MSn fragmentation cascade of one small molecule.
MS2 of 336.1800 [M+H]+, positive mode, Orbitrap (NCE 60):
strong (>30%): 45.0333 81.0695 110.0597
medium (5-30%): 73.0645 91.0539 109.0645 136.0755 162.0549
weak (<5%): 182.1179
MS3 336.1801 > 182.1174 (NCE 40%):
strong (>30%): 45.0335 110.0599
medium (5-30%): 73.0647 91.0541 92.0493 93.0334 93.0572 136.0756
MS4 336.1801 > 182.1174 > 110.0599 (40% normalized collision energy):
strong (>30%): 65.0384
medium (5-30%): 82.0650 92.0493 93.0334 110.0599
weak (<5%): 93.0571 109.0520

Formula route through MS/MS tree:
C18H26NO5+ -(C8H10O3)-> C10H16NO2+ -(C4H8O)-> C6H8NO+
Question: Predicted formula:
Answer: C18H25NO5
Question: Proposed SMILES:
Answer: CCOCCOc1cccc(NC(=O)C2CCCCC2C(=O)O)c1
